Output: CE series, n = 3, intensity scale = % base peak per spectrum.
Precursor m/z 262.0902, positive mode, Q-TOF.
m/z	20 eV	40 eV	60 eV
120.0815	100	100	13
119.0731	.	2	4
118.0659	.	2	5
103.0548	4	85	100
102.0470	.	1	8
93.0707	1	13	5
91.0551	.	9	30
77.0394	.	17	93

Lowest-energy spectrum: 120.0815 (C8H10N+) on top. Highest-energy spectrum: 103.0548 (C8H7+) on top.
Question: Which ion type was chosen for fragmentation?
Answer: [M+H]+
Question: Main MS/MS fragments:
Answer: 120.0815 C8H10N+, 103.0548 C8H7+, 93.0707 C7H9+, 91.0551 C7H7+, 77.0394 C6H5+
Question: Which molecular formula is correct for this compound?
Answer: C14H15NO2S
Question: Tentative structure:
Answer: NCC(c1ccccc1)S(=O)(=O)c1ccccc1
